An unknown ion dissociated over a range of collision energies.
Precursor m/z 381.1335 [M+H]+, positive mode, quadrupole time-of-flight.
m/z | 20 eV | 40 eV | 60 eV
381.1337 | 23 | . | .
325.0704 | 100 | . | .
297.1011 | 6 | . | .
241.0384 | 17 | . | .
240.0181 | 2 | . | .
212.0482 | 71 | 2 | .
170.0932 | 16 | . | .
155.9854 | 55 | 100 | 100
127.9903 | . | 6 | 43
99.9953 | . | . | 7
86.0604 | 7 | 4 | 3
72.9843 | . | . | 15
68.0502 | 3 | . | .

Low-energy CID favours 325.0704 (C13H14ClN4O4+), whereas high-energy CID favours 155.9854 (C6H3ClNO2+).
1. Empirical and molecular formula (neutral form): C17H21ClN4O4
2. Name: (3R,5R)-1-[5-chloro-6-(2-methylpropoxy)pyridine-3-carbonyl]-5-(5-methyl-1,3,4-oxadiazol-2-yl)pyrrolidin-3-ol
3. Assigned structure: Cc1nnc(C2CC(O)CN2C(=O)c2cnc(OCC(C)C)c(Cl)c2)o1
